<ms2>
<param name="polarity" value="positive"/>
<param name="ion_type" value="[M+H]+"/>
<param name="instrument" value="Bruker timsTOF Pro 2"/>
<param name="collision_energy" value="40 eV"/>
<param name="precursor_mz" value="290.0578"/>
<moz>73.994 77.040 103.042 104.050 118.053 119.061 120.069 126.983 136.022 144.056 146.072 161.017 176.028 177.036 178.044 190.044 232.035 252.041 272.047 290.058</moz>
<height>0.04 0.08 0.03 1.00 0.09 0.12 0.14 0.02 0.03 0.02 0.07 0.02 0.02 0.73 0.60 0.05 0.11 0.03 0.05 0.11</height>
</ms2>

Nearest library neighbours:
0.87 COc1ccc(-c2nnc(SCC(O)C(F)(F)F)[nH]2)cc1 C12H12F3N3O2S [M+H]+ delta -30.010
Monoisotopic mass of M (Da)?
289.0497
Candidate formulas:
C8H11F4N3O2S (-1.0 ppm), C11H10F3N3OS (+3.0 ppm), C16H7F4N (-3.2 ppm), C9H13ClN5O2P (+3.4 ppm), C9H7N9OS (+3.8 ppm); 52 CHNOPSFCl formulas within 10 ppm
Neutral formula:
C11H10F3N3OS
Assign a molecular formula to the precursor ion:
C11H11F3N3OS+
Main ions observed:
272.047 C11H9F3N3S+; 178.044 C8H8N3S+; 77.040 C3H6FO+
Structure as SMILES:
OC(CSc1nnc(-c2ccccc2)[nH]1)C(F)(F)F
